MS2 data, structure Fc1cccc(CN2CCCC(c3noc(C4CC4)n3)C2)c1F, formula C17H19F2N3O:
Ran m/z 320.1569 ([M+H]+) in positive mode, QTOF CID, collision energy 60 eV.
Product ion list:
       m/z       相対強度         帰属
  127.0359        100    C7H5F2+
  107.0294          9     C7H4F+
  101.0199         14
   96.0557          3
   77.0387          2      C6H5+
